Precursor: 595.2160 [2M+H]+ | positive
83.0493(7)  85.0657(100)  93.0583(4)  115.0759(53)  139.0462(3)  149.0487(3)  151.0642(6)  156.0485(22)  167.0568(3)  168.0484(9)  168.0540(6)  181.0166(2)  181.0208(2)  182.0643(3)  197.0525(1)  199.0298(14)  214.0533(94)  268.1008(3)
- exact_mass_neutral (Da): 297.1035
- What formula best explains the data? C14H19NO4S
- Can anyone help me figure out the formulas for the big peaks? 214.0533 C9H12NO3S+; 168.0484 C8H10NOS+; 156.0485 C7H10NOS+; 151.0642 C8H9NO2+; 115.0759 C6H11O2+; 93.0583 C6H7N+; 85.0657 C5H9O+; 83.0493 C5H7O+
- Can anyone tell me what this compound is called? N-(3-methanesulfinylphenyl)-2-[(oxolan-2-yl)methoxy]acetamide
- SMILES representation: CS(=O)c1cccc(NC(=O)COCC2CCCO2)c1
- MS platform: Bruker timsTOF Pro 2
- CE: 60 eV
- CCS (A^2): 236.6
